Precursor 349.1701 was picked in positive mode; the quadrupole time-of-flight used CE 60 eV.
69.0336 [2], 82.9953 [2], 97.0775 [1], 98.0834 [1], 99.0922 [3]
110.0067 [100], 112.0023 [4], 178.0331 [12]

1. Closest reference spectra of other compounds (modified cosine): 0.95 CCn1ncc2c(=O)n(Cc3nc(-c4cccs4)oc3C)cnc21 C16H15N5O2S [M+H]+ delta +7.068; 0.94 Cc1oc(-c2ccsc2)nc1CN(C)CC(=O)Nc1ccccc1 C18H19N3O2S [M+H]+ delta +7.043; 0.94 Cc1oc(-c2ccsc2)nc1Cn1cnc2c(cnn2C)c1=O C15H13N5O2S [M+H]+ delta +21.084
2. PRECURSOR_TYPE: [M+H]+
3. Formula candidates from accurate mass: C17H24N4O2S (+2.4 ppm), C22H21FN2O (-2.8 ppm), C10H21FN10OS (+6.8 ppm), C11H24ClF3N6O (-6.9 ppm), C16H23F3N2O3 (-9.3 ppm); 55 CHNOPSFCl formulas within 10 ppm
4. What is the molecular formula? C17H24N4O2S
5. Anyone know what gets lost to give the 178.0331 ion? C8H17N3O
6. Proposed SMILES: CCNC(=O)CN1CCN(Cc2nc(-c3ccsc3)oc2C)CC1
